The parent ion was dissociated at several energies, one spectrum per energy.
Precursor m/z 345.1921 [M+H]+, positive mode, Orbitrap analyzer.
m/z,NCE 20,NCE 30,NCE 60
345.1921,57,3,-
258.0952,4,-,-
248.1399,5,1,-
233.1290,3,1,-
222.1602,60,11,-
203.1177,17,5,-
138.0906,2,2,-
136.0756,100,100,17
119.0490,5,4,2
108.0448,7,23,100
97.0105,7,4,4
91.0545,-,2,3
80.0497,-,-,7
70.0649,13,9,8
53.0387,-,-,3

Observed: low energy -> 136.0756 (C8H10NO+) base peak; high energy -> 108.0448 (C6H6NO+) base peak.
{"fragments": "222.1602 C12H20N3O+, 203.1177 C12H15N2O+, 136.0756 C8H10NO+, 108.0448 C6H6NO+, 70.0649 C4H8N+", "formula": "C18H24N4O3", "name": "3-{1-[(6-ETHOXYPYRIDIN-3-YL)METHYL]PYRROLIDIN-3-YL}-1-[(FURAN-2-YL)METHYL]UREA", "smiles": "n1cc(CN2CCC(NC(=O)NCc3ccco3)C2)ccc1OCC"}
